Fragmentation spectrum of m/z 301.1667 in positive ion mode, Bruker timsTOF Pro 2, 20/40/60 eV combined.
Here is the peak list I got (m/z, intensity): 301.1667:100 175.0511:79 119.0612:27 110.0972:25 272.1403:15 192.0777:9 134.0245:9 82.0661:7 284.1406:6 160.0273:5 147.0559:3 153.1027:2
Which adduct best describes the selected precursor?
[M+H]+
Candidate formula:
C16H20N4O2
Give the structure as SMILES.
Cn1cc(-c2ccoc2C(=O)NC2CCNC23CCC3)cn1
Record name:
N-{5-azaspiro[3.4]octan-8-yl}-3-(1-methyl-1H-pyrazol-4-yl)furan-2-carboxamide
